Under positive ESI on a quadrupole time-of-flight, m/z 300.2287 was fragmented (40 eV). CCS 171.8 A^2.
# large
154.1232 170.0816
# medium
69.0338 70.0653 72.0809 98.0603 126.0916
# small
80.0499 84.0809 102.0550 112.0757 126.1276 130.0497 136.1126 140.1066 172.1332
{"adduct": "[M+H]+", "formula": "C15H29N3O3", "fragments": "170.0816 C8H12NO3+, 154.1232 C9H16NO+, 126.0916 C7H12NO+, 70.0653 C4H8N+, 69.0338 C4H5O+", "smiles": "CC(C)CN1CCC(C(=O)N(CCN(C)C)CC(=O)O)C1", "name": "2-{N-[2-(dimethylamino)ethyl]-1-[1-(2-methylpropyl)pyrrolidin-3-yl]formamido}acetic acid"}
